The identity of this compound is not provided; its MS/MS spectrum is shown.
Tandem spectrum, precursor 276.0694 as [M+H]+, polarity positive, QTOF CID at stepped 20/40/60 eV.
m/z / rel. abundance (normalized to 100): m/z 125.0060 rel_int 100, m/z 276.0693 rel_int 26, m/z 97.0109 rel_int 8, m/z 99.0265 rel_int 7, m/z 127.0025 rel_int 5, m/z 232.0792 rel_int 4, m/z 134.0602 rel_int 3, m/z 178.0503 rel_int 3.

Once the [M+H]+ adduct is accounted for, M = 276.0694 - 1.0073 = 275.0621 Da.
We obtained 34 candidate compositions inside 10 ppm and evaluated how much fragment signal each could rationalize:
C14H13NO3S +1.9 ppm, 96%
C11H14FNO4S -2.3 ppm, 97%
C9H14ClN5OS +5.0 ppm, 91%
C8H14N5O2PS +5.6 ppm, 94%
C7H10FN7O2S +7.5 ppm, 93%
Parsimony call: C14H13NO3S (+1.9 ppm, RDBE 9) beats C11H14FNO4S, which covers the fragments equally but needs more heteroatom kinds.
Taking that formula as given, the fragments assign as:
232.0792 C13H14NOS+, loss of carbon dioxide (CO2)
134.0602 C8H8NO+, loss of C6H6O2S
125.0060 C6H5OS+, loss of C8H9NO2
99.0265 C5H7S+, loss of C9H7NO3
97.0109 C5H5S+, loss of C9H9NO3
Fragment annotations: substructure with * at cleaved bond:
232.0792 *c1ccc(NC(=O)c2ccc(C)s2)cc1C
125.0060 *C(=O)c1ccc(C)s1
99.0265 *c1ccc(C)s1
97.0109 *c1ccc(C)s1
It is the C14H13NO3S compound drawn as Cc1ccc(C(=O)Nc2ccc(C(=O)O)c(C)c2)s1.
